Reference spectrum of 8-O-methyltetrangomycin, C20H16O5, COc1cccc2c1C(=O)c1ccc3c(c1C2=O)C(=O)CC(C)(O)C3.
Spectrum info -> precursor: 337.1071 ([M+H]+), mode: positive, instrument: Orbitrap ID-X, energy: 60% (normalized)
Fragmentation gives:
  [43.0178:42] (C2H3O+)
  [202.0778:100]
  [203.0857:35]
  [215.0857:41]
  [219.0806:42] (C16H11O+)
  [230.0729:44] (C17H10O+)
  [231.0807:67] (C17H11O+)
  [238.0628:49] (C15H10O3+)
  [245.0963:42] (C18H13O+)
  [247.0756:91] (C17H11O2+)
  [248.0832:58] (C17H12O2+)
  [253.0860:42] (C16H13O3+)
  [258.0676:48] (C18H10O2+)
  [259.0754:43] (C18H11O2+)
  [275.0706:59] (C18H11O3+)
  [276.0784:58] (C18H12O3+)
